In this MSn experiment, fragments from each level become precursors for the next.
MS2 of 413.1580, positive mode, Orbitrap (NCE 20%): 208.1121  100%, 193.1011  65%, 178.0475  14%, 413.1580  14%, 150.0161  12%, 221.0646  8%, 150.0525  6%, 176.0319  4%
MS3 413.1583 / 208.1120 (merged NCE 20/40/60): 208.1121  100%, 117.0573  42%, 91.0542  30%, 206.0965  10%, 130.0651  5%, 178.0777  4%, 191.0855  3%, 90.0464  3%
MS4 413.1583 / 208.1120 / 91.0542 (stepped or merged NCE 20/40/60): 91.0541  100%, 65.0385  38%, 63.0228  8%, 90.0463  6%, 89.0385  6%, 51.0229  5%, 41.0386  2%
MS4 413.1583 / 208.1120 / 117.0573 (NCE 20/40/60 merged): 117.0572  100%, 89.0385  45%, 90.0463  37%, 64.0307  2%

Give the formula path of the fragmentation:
C22H20F3N4O+, minus C7H6F3N3O gives C15H14N+, minus C8H7N gives C7H7+
C22H20F3N4O+, minus C7H6F3N3O gives C15H14N+, minus C7H7 gives C8H7N+
Ion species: [M+H]+. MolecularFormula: C22H19F3N4O. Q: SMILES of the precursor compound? O=C(c1nnn(C2CC2)c1C(F)(F)F)N1Cc2ccccc2C(c2ccccc2)C1.
